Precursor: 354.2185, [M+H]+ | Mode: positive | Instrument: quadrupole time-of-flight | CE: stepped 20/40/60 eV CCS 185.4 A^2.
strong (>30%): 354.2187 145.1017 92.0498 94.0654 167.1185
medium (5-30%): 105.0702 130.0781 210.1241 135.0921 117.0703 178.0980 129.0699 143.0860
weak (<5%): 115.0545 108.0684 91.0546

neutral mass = 353.2103
precursor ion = C21H28N3O2+
fragments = 210.1241 C10H16N3O2+; 167.1185 C9H15N2O+; 145.1017 C11H13+; 135.0921 C8H11N2+; 130.0781 C10H10+; 105.0702 C8H9+; 94.0654 C6H8N+; 92.0498 C6H6N+
formula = C21H27N3O2
rdbe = 10
groups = methoxy; urea; benzene ring; pyridine
smiles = c1ccc(CN(CCOC)C(=O)NC2CCCc3ccc(C)cc32)cn1
name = 3-(2-methoxyethyl)-1-(7-methyl-1,2,3,4-tetrahydronaphthalen-1-yl)-3-[(pyridin-3-yl)methyl]urea
